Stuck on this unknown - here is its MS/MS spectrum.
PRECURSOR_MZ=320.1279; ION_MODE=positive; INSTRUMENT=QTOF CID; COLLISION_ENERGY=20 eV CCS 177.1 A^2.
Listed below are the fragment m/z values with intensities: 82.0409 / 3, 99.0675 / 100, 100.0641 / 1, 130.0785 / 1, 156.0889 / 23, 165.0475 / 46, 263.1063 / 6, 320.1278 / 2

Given [M+H]+, one obtains M = 320.1279 - 1.0073 = 319.1206 Da.
Elemental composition C15H18ClN5O (+2.0 ppm, RDBE 9), picked from 49 formulas within 10 ppm.
Working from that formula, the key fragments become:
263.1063 C13H16ClN4+, loss of C2H3NO
165.0475 C10H10Cl+, loss of C5H9N5O
156.0889 C5H10N5O+, loss of C10H9Cl
99.0675 C3H7N4+, loss of C12H12ClNO
82.0409 C3H4N3+, loss of C12H15ClN2O
Possible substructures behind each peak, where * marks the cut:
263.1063 *NCc1cn(C2CCCc3ccc(Cl)cc32)nn1
165.0475 *C1CCCc2ccc(Cl)cc21
156.0889 *n1cc(CNC(=O)NC)nn1
99.0675 *NCc1cn(*)nn1
The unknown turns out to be 1-({1-[(1S)-7-chloro-1,2,3,4-tetrahydronaphthalen-1-yl]-1H-1,2,3-triazol-4-yl}methyl)-3-methylurea; its formula is C15H18ClN5O and its SMILES is CNC(=O)NCc1cn(C2CCCc3ccc(Cl)cc32)nn1.
Isomeric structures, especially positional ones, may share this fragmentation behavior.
